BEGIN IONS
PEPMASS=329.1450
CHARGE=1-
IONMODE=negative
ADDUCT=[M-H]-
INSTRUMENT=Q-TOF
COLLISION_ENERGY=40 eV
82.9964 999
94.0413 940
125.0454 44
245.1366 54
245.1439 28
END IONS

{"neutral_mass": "330.1514", "precursor_ion": "C17H21N4OS-", "fragments": "94.0413 C4H4N3-, 82.9964 C4H3S-", "formula": "C17H22N4OS", "rdbe": "9", "groups": "amide; piperidine; thiophene", "smiles": "CC(C)(NC(=O)C1CCN(c2cnccn2)CC1)c1cccs1"}
